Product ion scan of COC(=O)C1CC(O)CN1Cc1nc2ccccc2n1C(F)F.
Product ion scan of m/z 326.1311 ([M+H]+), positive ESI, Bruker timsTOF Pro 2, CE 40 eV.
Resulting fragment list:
strong (>30%): 130.0866 158.0816
medium (5-30%): 100.0759 181.0574
weak (<5%): 82.0651
